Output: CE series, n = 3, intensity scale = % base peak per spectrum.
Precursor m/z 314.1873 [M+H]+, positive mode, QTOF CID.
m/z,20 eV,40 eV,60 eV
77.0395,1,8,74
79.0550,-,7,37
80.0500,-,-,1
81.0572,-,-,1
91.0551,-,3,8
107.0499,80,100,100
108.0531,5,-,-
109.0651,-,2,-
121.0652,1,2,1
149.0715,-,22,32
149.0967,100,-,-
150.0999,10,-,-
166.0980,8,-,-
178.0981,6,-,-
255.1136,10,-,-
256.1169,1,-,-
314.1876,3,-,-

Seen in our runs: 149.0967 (C10H13O+) tops the low-energy scan, 107.0499 (C7H7O+) tops the high-energy scan.
Formula	C18H23N3O2
Smiles	CC(C)Oc1ccccc1CNC(=O)c1cc(C2CC2)n(C)n1
Name	5-cyclopropyl-1-methyl-N-{[2-(propan-2-yloxy)phenyl]methyl}-1H-pyrazole-3-carboxamide
